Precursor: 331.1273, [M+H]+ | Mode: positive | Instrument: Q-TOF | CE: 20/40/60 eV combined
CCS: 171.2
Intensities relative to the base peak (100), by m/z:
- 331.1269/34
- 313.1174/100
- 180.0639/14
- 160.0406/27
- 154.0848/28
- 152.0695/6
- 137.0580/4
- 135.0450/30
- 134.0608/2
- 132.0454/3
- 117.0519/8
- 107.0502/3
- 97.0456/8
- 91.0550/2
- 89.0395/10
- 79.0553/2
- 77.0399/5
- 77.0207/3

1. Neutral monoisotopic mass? 330.1191
2. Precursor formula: C15H18F3N2O3+
3. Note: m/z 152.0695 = C8H10NO2+
4. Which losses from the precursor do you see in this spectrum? H2O (water) to 313.1174
5. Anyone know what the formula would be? C15H17F3N2O3
6. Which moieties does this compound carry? carboxylic acid; urea; benzene ring; piperidine; trifluoromethyl
7. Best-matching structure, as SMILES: O=C(O)c1cccc(CNC(=O)N2CCCC(C(F)(F)F)C2)c1
8. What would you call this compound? 3-({[(3R)-3-(trifluoromethyl)piperidine-1-carbonyl]amino}methyl)benzoic acid
